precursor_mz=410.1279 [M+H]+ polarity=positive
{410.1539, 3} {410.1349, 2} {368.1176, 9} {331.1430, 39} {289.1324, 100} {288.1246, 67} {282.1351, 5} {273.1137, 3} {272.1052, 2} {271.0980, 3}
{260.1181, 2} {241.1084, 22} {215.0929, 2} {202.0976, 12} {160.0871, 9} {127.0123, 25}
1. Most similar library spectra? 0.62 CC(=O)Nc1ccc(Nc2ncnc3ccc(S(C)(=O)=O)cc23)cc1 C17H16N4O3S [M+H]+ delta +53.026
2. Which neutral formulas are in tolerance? C20H19N5O3S (-0.6 ppm), C15H20ClN9OS (+1.5 ppm), C15H22F3N5OS2 (-2.8 ppm), C17H20FN5O4S (-3.4 ppm), C14H30Cl2NO6P (+4.5 ppm); 83 CHNOPSFCl formulas within 5 ppm
3. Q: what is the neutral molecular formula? C20H19N5O3S
4. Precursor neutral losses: C2H2O (ketene) to 368.1176
5. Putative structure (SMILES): CC(=O)N1N=C(c2ccccc2NS(C)(=O)=O)CC1c1cccc2nccnc12
6. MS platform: Orbitrap ID-X
7. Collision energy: NCE 30
